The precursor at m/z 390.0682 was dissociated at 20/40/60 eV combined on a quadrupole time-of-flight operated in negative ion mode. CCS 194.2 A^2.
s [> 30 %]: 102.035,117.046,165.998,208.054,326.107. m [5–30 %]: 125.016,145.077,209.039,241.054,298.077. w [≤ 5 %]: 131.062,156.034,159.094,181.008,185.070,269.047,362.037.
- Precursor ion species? [M-H]-
- Exact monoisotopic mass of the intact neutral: 391.0757
- Elemental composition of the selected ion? C18H17ClN3O3S-
- Assigned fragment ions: 209.039 C9H9N2O2S-, 208.054 C11H11ClNO-, 181.008 C7H5N2O2S-, 165.998 C7H4NO2S-, 125.016 C7H6Cl-, 102.035 C7H4N-
- Which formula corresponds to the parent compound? C18H18ClN3O3S
- Deduced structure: CCN(CC(=O)NCc1ccc(Cl)cc1)S(=O)(=O)c1cccc(C#N)c1
